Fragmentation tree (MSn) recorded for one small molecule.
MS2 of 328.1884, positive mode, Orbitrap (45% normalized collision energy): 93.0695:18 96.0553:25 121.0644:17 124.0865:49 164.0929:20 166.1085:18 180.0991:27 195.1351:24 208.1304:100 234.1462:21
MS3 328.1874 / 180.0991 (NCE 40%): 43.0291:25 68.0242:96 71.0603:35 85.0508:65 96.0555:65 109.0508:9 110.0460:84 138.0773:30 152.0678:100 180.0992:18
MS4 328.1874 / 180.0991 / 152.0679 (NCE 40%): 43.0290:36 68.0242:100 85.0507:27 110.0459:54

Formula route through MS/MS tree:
C16H22N7O+, minus C10H12O gives C6H10N7+, minus C2H4 gives C4H6N7+
adduct	[M+H]+
formula	C16H21N7O
smiles	C(C)Nc1nc(NCC)nc(N(C#N)CCOc2ccccc2)n1
